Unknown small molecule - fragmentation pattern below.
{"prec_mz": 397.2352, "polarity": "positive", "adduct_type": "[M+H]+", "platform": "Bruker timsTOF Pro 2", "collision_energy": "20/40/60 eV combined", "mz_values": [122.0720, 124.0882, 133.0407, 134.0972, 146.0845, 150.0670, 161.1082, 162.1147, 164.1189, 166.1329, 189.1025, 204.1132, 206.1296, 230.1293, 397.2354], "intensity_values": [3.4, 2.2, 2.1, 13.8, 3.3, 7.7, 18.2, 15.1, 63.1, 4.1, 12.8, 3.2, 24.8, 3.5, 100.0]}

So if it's [M+H]+, the molecule itself is 397.2352 - 1.0073 = 396.2279 Da.
Formula: C21H28N6O2, +1.4 ppm, RDBE 11 (one of 55 candidates at 10 ppm).
Can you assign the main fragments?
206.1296 C11H16N3O+, loss of C10H13N3O
189.1025 C11H13N2O+, loss of C10H16N4O
164.1189 C9H14N3+, loss of C12H15N3O2
162.1147 C10H14N2+, loss of C11H15N4O2
161.1082 C10H13N2+, loss of C11H16N4O2
These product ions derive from Cc1cc(N2CCCC(NC(=O)c3ccnc(N4CCC(C)C4)c3)C2=O)n(C)n1, molecular formula C21H28N6O2.
